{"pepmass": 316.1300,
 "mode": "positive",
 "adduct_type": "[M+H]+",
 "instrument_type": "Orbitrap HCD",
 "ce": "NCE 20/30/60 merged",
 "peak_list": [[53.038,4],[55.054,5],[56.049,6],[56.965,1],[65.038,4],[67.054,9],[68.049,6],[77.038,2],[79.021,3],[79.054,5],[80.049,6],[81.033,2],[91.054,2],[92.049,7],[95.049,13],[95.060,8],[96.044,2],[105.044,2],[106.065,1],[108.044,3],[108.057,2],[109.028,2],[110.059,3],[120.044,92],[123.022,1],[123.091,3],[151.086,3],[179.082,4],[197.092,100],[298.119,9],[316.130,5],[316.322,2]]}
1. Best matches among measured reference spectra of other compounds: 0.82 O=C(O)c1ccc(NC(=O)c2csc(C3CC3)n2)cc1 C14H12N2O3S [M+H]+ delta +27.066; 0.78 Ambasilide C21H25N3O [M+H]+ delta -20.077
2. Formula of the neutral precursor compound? C16H17N3O4
3. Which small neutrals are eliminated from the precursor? H2O (water) to 298.119
4. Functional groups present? carboxylic acid, amide, benzene ring
5. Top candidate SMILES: C(C)c1n[nH]c(=O)c(C(=O)Nc2ccc(C(=O)O)cc2)c1CC
